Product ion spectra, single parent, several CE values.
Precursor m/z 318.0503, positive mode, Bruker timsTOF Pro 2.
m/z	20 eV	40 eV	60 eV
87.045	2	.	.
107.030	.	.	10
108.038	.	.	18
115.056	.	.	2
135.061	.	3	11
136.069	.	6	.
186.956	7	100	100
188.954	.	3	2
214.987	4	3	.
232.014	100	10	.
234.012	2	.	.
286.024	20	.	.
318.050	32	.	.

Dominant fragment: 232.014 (C9H12BrFN+) at low energy, 186.956 (C7H5BrF+) at high energy.
Ionization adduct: [M+H]+. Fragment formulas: 286.024 C12H14BrFNO+; 232.014 C9H12BrFN+; 186.956 C7H5BrF+; 135.061 C9H8F+; 108.038 C7H5F+. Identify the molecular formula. C13H17BrFNO2. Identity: N-[3-(4-bromo-2-fluorophenyl)propyl]-3-methoxypropanamide. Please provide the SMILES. COCCC(=O)NCCCc1ccc(Br)cc1F.
